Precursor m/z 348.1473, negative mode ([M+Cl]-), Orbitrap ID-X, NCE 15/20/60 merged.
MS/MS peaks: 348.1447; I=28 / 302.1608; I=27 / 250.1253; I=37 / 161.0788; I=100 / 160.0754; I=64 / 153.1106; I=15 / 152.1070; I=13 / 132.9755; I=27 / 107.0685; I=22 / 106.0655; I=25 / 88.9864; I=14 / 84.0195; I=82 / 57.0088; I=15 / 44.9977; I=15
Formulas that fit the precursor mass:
C18H23N3O2 (-3.6 ppm), C9H25FN7O2P (-4.0 ppm), C16H22F3N3 (+4.2 ppm); 14 CHNOPSFCl formulas within 5 ppm
What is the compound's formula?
C18H23N3O2
Which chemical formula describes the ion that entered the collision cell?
C18H23ClN3O2-
What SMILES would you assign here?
O=c1ccc(C(=O)NCc2cccc(C)c2)cn1CCN(C)C
What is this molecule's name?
1-[2-(DIMETHYLAMINO)ETHYL]-N-[(3-METHYLPHENYL)METHYL]-6-OXO-1,6-DIHYDROPYRIDINE-3-CARBOXAMIDE
